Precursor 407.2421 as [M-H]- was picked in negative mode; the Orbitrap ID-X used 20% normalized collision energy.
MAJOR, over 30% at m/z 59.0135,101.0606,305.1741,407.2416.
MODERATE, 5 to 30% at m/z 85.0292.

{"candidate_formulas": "C21H35F3O4 (+1.5 ppm), C27H36OS (+1.7 ppm), C22H31F3N4 (-1.7 ppm), C23H36O6 (-4.4 ppm), C22H36F4S (+4.9 ppm); 23 CHNOPSFCl formulas within 5 ppm", "formula": "C23H36O6", "fragments": "305.1741 C18H25O4-; 101.0606 C5H9O2-; 59.0135 C2H3O2-", "name": "Mevinic acid", "smiles": "CCC(C)C(=O)OC1CCC=C2C=CC(C)C(CCC(O)CC(O)CC(=O)O)C21", "reported_from": "Penicillium javanicum, Penicillium citrinum"}
